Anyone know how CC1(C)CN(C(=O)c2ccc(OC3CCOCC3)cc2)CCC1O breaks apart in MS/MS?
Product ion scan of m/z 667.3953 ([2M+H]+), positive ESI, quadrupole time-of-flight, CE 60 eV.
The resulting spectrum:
121.029 [37] (C7H5O2+); 205.087 [87] (C12H13O3+); 250.145 [4] (C14H20NO3+); 316.190 [9] (C19H26NO3+); 334.202 [100] (C19H28NO4+)
Collision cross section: 272.9
